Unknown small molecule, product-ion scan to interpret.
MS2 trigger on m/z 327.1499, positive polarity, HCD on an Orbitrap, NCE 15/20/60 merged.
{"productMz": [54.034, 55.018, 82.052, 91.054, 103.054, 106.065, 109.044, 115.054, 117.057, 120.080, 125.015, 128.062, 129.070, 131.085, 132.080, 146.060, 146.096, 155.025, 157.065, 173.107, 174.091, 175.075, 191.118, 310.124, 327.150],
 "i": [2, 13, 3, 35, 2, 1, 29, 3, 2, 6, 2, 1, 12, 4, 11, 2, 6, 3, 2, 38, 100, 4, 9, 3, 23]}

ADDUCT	[M+H]+
FORMULA	C19H19FN2O2
SMILES	O=C(Cc1cccc(F)c1)NC1CCC(=O)NC1c1ccccc1
